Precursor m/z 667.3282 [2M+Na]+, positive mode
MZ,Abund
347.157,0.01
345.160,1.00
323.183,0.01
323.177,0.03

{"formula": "C17H23FN2O3", "instrument": "Bruker timsTOF Pro 2", "collision_energy": "20 eV", "ccs": "256.6"}
